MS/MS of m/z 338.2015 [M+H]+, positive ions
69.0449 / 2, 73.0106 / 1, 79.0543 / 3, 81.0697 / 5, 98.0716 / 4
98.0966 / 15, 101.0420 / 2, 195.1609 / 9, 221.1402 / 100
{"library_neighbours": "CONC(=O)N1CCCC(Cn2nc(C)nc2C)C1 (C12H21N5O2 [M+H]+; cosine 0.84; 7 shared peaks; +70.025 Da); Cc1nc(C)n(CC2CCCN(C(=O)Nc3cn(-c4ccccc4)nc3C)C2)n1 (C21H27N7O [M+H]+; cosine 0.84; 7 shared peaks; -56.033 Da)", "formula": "C16H27N5OS", "fragments": "221.1402 C11H17N4O+, 195.1609 C10H19N4+, 98.0966 C6H12N+, 98.0716 C4H8N3+, 81.0697 C6H9+", "smiles": "CSC1(CNC(=O)N2CCCC(Cn3nc(C)nc3C)C2)CC1", "instrument": "Bruker timsTOF Pro 2", "collision_energy": "40 eV", "ccs": "180.4"}
